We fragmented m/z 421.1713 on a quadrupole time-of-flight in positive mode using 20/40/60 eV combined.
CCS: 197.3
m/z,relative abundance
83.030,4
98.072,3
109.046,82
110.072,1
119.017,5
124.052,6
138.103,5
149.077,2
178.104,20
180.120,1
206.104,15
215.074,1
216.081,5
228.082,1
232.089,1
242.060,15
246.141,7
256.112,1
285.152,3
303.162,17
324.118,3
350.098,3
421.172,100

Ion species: [M+H]+. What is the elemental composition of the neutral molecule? C20H25FN4O3S. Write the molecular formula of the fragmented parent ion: C20H26FN4O3S+. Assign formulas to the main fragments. 303.162 C16H20FN4O+; 178.104 C11H13FN+; 109.046 C7H6F+. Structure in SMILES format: Cc1cc(NC(=O)CN(Cc2cccc(F)c2)C2CC2)n(C2CCS(=O)(=O)C2)n1.
